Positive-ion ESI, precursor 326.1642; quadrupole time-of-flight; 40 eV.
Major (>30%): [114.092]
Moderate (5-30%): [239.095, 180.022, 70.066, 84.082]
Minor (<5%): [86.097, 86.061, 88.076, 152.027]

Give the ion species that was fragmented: [M+H]+
Candidate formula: C16H24ClN3O2
What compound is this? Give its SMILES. CCN(C)C(=O)c1ccc(NCCN2CCOCC2)c(Cl)c1
